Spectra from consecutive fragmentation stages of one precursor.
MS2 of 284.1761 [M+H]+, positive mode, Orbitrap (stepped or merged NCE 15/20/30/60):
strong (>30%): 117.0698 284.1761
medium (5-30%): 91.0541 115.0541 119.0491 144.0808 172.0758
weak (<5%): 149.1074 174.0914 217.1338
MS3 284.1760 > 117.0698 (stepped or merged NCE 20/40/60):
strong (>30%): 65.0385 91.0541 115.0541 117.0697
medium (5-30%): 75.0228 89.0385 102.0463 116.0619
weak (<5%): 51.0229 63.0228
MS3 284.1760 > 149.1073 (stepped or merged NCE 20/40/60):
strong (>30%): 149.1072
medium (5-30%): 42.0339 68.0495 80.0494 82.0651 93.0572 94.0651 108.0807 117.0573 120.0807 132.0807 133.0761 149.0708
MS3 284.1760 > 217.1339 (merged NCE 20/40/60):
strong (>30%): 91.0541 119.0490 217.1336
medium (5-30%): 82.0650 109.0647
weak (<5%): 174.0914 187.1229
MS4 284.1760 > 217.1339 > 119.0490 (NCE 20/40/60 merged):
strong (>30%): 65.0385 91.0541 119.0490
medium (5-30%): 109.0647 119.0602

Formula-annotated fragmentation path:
C17H22N3O+ -(C8H9NO)-> C9H13N2+
C17H22N3O+ -(C4H5N)-> C13H17N2O+
{"formula": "C17H21N3O", "smiles": "Cc1ccc(-c2nc(CN3CC4CNCC4C3)co2)cc1"}
